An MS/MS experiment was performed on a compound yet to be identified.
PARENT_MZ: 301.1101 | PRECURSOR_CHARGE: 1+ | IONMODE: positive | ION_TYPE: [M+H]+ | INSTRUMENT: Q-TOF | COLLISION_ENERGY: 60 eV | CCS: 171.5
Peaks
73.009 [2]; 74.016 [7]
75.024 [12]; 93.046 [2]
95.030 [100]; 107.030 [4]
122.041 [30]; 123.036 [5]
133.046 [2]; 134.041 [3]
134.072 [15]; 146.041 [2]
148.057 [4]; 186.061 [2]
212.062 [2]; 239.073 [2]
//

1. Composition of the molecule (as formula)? C15H13FN4O2
2. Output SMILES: n1(-c2ccc(F)cc2)cc(C(=O)O)c(-c2cn(C)nc2C)n1
3. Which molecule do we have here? 1-(4-fluorophenyl)-1',3'-dimethyl-1H,1'H-[3,4'-bipyrazole]-4-carboxylic acid
